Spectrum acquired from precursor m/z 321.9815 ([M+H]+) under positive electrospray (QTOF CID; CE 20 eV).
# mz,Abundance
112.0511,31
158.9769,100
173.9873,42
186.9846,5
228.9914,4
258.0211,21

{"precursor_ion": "C10H10Cl2N3O3S+", "formula": "C10H9Cl2N3O3S", "smiles": "Cc1nc(NS(=O)(=O)Cc2ccc(Cl)cc2Cl)no1"}
